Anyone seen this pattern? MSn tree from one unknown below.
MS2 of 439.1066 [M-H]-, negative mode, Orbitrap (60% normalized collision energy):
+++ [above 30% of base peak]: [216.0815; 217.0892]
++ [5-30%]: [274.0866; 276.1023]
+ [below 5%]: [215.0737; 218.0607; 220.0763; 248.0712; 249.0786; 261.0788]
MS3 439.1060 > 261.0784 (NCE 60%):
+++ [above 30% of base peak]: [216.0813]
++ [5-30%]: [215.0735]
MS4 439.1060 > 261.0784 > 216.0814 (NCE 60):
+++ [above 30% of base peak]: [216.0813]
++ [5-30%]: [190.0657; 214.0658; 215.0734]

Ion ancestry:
C23H20ClN2O5- -(C9H7ClN2)-> C14H13O5-
1. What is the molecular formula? C23H21ClN2O5
2. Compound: RSL3
3. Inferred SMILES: N1(C(=O)CCl)C(C(=O)OC)Cc2c([nH]c3ccccc23)C1c1ccc(C(=O)OC)cc1
